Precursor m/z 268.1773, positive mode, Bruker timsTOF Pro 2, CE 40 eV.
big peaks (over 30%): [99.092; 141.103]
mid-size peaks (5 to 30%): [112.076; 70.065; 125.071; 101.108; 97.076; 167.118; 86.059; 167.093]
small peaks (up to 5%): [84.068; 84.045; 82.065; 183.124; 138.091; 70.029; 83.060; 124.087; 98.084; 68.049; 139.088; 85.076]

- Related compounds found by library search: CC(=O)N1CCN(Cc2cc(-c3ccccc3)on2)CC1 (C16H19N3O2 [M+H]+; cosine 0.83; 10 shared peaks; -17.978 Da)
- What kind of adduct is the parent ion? [M+H]+
- Which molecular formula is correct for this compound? C12H21N5O2
- Note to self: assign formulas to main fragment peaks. 141.103 C7H13N2O+, 112.076 C6H10NO+, 99.092 C5H11N2+
- SMILES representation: Cc1nc(CN2CCN(C(=O)CC(C)N)CC2)no1
